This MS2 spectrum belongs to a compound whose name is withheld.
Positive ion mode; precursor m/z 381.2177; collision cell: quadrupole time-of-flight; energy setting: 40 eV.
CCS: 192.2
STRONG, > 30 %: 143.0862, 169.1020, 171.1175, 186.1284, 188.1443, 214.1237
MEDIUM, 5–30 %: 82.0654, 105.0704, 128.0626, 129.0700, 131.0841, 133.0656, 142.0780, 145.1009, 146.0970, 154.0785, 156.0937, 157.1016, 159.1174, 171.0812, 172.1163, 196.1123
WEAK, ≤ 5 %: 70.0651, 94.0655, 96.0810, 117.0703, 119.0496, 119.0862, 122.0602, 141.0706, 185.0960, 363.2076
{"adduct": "[M+H]+", "formula": "C23H28N2O3", "smiles": "Cc1cccc(CC2(O)CCN(C(=O)NCC3COc4ccccc43)CC2)c1"}
